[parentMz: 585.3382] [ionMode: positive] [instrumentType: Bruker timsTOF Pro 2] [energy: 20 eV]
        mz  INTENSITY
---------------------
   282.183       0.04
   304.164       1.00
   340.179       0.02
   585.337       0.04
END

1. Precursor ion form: [2M+Na]+
2. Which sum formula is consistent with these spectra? C14H23N3O3
3. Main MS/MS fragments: 304.164 C14H23N3NaO3+
4. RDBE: 5
